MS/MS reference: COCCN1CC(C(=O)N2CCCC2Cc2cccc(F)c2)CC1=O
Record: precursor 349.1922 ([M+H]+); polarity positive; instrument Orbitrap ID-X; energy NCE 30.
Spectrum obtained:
56.0496	42	C3H6N+
58.0651	84	C3H8N+
88.0757	806	C4H10NO+
110.0601	264	C6H8NO+
163.0920	46	C11H12F+
180.1186	46	C11H15FN+
192.1184	30	C12H15FN+
208.1080	112
234.1295	24	C14H17FNO+
262.1240	263	C15H17FNO2+
264.0783	26
288.1397	29	C17H19FNO2+
317.1662	999	C18H22FN2O2+
349.1918	66	C19H26FN2O3+
